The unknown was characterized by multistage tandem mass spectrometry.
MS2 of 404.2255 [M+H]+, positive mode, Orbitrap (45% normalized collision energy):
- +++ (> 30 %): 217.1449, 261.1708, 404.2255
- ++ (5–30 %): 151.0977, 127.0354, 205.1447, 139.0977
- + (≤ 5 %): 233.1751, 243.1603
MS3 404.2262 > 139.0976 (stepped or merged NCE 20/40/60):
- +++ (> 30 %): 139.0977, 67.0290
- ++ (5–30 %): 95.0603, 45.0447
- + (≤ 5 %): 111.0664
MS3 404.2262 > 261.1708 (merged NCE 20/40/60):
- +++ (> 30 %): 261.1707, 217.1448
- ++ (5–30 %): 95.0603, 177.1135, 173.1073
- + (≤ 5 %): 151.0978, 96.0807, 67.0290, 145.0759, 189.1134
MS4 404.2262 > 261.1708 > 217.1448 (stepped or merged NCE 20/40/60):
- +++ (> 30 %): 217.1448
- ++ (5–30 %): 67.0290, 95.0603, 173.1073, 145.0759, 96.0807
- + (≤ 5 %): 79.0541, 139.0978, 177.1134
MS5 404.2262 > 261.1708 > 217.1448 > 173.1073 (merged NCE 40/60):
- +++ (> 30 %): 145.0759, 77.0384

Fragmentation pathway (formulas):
C21H28F2N5O+ -(C15H17F2NO)-> C6H11N4+
C21H28F2N5O+ -(C7H7F2N)-> C14H21N4O+ -(C2H4O)-> C12H17N4+ -(CH4N2)-> C11H13N2+
State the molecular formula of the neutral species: C21H27F2N5O
SMILES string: CCNc1cc(N2CCCC(CCC(=O)NCc3cc(F)cc(F)c3)C2)ncn1
